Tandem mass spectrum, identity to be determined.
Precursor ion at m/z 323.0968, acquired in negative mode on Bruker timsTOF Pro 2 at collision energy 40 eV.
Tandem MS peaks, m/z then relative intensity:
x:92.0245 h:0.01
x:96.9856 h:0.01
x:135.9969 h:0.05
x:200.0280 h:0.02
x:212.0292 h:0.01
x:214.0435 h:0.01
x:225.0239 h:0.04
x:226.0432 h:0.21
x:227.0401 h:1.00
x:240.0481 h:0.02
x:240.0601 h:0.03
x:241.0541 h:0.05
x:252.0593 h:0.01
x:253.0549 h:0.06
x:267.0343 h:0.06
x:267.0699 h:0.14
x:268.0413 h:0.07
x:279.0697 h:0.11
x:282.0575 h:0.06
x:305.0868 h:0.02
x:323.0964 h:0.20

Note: [M-H]- assumed; M = 323.0968 + 1.0073 = 324.1041 Da.
62 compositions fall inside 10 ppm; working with C17H16N4OS (-1.3 ppm; RDBE 12).
How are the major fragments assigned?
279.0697 C15H11N4S-, loss of C2H4O
268.0413 C13H8N4OS-, loss of C4H7
267.0699 C14H11N4S-, loss of C3H4O
227.0401 C11H7N4S-, loss of C6H8O
226.0432 C12H8N3S-, loss of C5H7NO
Structure: c1ccc(-c2nsc3c(NC4CC5CCC4O5)ncnc23)cc1 (C17H16N4OS).
